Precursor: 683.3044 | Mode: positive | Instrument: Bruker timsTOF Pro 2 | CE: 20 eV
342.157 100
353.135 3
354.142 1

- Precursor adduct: [2M+H]+
- Chemical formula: C17H19N5O3
- Determine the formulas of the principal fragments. 342.157 C17H20N5O3+
